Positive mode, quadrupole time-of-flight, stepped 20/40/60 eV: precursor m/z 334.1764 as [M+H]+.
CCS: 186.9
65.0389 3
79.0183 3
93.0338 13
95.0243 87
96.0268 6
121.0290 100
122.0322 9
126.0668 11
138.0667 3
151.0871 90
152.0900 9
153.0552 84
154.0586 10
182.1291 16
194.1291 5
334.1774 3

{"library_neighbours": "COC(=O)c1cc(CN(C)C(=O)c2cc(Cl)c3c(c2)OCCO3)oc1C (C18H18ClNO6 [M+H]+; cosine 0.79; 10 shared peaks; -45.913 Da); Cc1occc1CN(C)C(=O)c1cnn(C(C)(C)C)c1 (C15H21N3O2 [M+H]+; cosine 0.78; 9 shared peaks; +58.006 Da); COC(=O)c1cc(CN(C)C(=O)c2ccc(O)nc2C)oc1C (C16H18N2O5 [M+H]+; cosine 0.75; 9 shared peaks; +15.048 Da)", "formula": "C17H23N3O4", "smiles": "C(=O)(c1cnn(C(C)(C)C)c1)N(C)Cc1cc(C(=O)OC)c(C)o1"}
